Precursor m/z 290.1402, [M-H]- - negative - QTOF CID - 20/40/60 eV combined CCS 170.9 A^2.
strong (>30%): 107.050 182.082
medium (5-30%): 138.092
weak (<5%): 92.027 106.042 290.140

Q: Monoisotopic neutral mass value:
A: 291.1471
Q: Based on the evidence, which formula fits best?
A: C16H21NO4
Q: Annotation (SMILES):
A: c1ccc(OCCC(=O)N2CCCC(C(=O)O)C2)cc1C
